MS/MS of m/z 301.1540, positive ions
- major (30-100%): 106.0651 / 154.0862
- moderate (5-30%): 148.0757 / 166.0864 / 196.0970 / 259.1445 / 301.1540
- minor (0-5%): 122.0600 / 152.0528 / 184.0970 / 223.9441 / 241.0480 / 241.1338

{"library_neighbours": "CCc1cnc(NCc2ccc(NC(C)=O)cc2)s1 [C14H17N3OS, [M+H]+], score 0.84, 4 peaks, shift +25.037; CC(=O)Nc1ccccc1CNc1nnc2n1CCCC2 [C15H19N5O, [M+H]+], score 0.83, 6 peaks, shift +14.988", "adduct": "[M+H]+", "candidate_formulas": "C13H24F3O2P (+0.4 ppm), C11H21N6O2P (+1.2 ppm), C17H20N2O3 (-2.2 ppm); 15 CHNOPSFCl formulas within 5 ppm", "formula": "C17H20N2O3", "precursor_ion": "C17H21N2O3+", "neutral_losses": "C2H2O (ketene) to 259.1445", "smiles": "CC(=O)N(CN1C(=O)C2CCCCC2C1=O)c1ccccc1", "instrument": "Orbitrap ID-X", "collision_energy": "NCE 20%"}
